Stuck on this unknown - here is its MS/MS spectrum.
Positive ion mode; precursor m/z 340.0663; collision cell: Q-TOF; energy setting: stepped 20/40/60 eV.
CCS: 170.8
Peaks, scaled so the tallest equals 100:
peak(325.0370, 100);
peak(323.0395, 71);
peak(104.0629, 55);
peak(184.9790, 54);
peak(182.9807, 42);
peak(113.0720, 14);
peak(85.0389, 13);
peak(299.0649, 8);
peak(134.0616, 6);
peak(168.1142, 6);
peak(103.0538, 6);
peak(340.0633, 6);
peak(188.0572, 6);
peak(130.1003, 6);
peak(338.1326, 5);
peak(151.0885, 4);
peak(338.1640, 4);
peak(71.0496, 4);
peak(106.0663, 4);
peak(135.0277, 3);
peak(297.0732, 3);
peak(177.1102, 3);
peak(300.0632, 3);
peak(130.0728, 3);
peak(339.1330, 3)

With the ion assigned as [M+H]+, the free molecule has mass 340.0663 - 1.0073 = 339.0590.
Allowing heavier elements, C14H18BrN3O2 fits at +2.3 ppm (RDBE 7).
So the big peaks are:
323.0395 C14H16BrN2O2+, loss of ammonia (H3N)
182.9807 C8H8Br+, loss of C6H11N3O2
113.0720 C5H9N2O+, loss of C9H10BrNO
104.0629 C8H8+, loss of C6H11BrN3O2
85.0389 C3H5N2O+, loss of C11H14BrNO
Proposed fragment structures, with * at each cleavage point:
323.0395 *C(=O)N1CCC(NC(=O)C(C)c2ccc(Br)cc2)C1
182.9807 *C(C)c1ccc(Br)cc1
113.0720 *C1CCN(C(N)=O)C1
104.0629 *c1ccc(C(*)C)cc1
Spectrum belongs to 3-[2-(4-bromophenyl)propanamido]pyrrolidine-1-carboxamide (C14H18BrN3O2); structure given as CC(C(=O)NC1CCN(C(N)=O)C1)c1ccc(Br)cc1.
